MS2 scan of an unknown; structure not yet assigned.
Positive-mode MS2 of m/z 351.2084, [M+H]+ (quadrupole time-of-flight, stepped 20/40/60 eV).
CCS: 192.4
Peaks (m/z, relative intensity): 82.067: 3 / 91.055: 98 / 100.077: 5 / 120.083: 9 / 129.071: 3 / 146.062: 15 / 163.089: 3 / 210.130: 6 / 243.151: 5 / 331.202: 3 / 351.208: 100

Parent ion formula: C19H28FN2O3+
Propose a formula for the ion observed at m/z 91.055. C4H8FO+
What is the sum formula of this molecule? C19H27FN2O3
Q: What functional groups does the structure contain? alcohol; urea; benzene ring; pyrrolidine
In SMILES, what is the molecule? C1CC(F)(CO)CN1C(=O)NC1CC(OCc2ccccc2)C1(C)C
Name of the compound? N-[3-(benzyloxy)-2,2-dimethylcyclobutyl]-3-fluoro-3-(hydroxymethyl)pyrrolidine-1-carboxamide
